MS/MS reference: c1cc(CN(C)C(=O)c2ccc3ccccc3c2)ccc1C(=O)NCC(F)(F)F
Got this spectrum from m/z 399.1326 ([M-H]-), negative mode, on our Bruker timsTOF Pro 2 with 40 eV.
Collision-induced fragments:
MODERATE (5-30%): 65.9990, 296.0955 [C20H12N2O-]. MAJOR (30-100%): 103.9960, 184.0766 [C12H10NO-], 86.0051 [C3HFNO-], 127.0553 [C10H7-], 311.1192 [C21H15N2O-], 359.1220 [C22H16FN2O2-].
Ion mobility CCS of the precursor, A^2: 203.1
